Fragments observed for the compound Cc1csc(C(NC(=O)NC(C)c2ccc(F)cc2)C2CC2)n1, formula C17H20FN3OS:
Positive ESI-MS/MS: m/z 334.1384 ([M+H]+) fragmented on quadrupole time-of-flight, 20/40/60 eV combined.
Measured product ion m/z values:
peak 152.053 / 100.0 | peak 137.030 / 25.0 C7H7NS+ | peak 150.038 / 22.1 C8H8NS+ | peak 123.061 / 5.6 C8H8F+ | peak 154.050 / 5.3 | peak 195.059 / 5.0 C9H11N2OS+ | peak 169.080 / 4.8 C8H13N2S+ | peak 112.022 / 4.7 C5H6NS+ | peak 103.054 / 3.8 C8H7+ | peak 113.029 / 2.5 C5H7NS+ | peak 119.073 / 2.4 C8H9N+
